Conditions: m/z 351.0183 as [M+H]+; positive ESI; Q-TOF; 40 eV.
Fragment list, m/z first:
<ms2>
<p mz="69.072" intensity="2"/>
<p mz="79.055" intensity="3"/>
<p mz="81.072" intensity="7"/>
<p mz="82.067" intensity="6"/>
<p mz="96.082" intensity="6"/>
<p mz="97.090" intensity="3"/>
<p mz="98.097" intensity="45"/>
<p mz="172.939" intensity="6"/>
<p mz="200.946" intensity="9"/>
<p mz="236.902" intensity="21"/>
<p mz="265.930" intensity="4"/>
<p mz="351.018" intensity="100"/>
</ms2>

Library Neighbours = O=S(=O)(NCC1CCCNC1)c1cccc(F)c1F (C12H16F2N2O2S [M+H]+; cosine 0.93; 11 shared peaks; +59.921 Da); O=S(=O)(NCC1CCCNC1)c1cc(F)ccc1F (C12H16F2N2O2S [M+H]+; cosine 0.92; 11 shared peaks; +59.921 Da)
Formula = C12H16BrFN2O2S
Fragments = 265.930 C7H6BrFNO2S+; 236.902 C6H3BrFO2S+; 172.939 C6H3BrF+; 98.097 C6H12N+; 96.082 C6H10N+; 82.067 C5H8N+; 81.072 C6H9+
Smiles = O=S(=O)(NCC1CCCNC1)c1cc(Br)ccc1F
Name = 5-bromo-2-fluoro-N-[(piperidin-3-yl)methyl]benzene-1-sulfonamide
